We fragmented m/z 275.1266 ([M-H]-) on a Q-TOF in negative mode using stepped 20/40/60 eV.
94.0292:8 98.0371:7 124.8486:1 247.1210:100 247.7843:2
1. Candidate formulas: C12H16N6O2 (+1.5 ppm), C7H16F4N6O (+6.2 ppm), C11H20N2O6 (+6.3 ppm), C20H17F (+8.9 ppm); 20 CHNOPSFCl formulas within 10 ppm
2. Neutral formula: C12H16N6O2
3. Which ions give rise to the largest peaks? 94.0292 C5H4NO-
4. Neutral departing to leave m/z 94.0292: C7H11N5O
5. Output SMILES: CC(C)Oc1ccc(CNC(=O)Cn2cnnn2)cn1
